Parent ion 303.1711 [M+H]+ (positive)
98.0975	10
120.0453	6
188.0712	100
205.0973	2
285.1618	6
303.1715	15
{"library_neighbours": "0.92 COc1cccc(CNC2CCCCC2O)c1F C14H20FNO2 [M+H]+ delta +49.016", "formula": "C17H22N2O3", "fragments": "188.0712 C11H10NO2+, 120.0453 C7H6NO+, 98.0975 C6H12N+", "smiles": "O=C(NC1CCCCC1O)c1ccc(NC(=O)C2CC2)cc1", "instrument": "Bruker timsTOF Pro 2", "collision_energy": "20 eV", "ccs": "180.0"}
